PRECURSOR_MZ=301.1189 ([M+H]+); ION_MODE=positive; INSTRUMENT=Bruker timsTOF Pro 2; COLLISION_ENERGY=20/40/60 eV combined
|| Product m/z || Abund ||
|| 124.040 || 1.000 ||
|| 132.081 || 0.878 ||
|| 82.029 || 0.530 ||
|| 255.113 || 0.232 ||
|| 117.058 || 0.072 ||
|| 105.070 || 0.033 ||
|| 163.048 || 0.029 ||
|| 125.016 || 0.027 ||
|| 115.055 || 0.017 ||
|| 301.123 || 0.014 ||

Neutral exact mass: 300.1110. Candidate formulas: C10H22Cl2N4O2 (-1.2 ppm), C9H13F5N6 (-1.9 ppm), C16H16N2O4 (+2.1 ppm), C17H17FN2S (+6.6 ppm); 42 CHNOPSFCl formulas within 10 ppm. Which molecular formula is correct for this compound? C16H16N2O4. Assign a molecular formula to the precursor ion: C16H17N2O4+. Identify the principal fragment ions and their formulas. 255.113 C15H15N2O2+; 132.081 C9H10N+; 124.040 C6H6NO2+; 117.058 C8H7N+; 105.070 C8H9+; 82.029 C4H4NO+. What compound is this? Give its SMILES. Cc1noc(C)c1C(=O)N1CCc2ccccc2C1C(=O)O.
